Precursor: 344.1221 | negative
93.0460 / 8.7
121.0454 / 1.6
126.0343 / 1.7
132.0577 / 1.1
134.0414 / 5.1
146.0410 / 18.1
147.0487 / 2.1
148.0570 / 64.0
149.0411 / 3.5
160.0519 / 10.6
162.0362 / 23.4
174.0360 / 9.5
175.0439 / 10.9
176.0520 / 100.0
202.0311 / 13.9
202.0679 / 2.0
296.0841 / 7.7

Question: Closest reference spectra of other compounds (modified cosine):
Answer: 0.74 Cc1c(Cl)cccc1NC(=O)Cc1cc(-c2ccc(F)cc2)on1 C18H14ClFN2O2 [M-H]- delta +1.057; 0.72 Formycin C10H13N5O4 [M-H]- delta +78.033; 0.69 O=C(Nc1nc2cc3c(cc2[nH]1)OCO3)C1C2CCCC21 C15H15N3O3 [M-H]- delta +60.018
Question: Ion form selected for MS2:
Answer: [M-H]-
Question: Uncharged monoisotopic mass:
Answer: 345.1289
Question: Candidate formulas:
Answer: C18H17F2N3O2 (+1.4 ppm), C10H16FN9O4 (-4.5 ppm), C21H16FN3O (+4.7 ppm), C13H15F4N7 (-9.1 ppm), C16H25ClNO3P (+9.6 ppm); 67 CHNOPSFCl formulas within 10 ppm
Question: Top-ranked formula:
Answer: C18H17F2N3O2
Question: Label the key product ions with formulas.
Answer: 202.0311 C11H5FNO2-; 176.0520 C10H7FNO-; 175.0439 C10H6FNO-; 162.0362 C9H5FNO-; 160.0519 C8H6N3O-
Question: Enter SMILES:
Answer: C(NC(=O)C1(c2ccc(F)cc2F)CCC1)C(=O)Nc1cccnc1
Question: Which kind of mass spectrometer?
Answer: Bruker timsTOF Pro 2
Question: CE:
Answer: 40 eV
Question: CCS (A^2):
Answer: 182.6
